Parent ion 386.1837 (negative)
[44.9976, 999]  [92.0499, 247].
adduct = [M+HCOO]-
neutral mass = 341.1852
candidate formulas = C9H25FN9O2P (+0.6 ppm), C18H23N5O2 (+0.9 ppm), C14H28FNO7 (+1.5 ppm), C13H24ClN9 (+3.5 ppm); 16 CHNOPSFCl formulas within 5 ppm
formula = C18H23N5O2
precursor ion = C19H24N5O4-
smiles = CCCOc1nccnc1N1CCC(NC(=O)Cc2cccnc2)C1
name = N-[1-(3-PROPOXYPYRAZIN-2-YL)PYRROLIDIN-3-YL]-2-(PYRIDIN-3-YL)ACETAMIDE
instrument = Orbitrap ID-X
collision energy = NCE 60%
